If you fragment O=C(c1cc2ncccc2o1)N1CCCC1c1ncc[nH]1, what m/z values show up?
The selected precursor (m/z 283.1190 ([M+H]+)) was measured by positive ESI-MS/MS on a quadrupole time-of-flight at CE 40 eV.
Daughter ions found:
data = [(81.0458, 0.04, "C4H5N2+"), (94.0657, 0.02, "C6H8N+"), (106.0532, 0.22, "C6H6N2+"), (108.0688, 0.02, "C6H8N2+"), (119.0610, 0.09, "C7H7N2+"), (121.0769, 1.00, "C7H9N2+"), (146.0243, 0.26, "C8H4NO2+")]
Ion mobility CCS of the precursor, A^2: 167.5
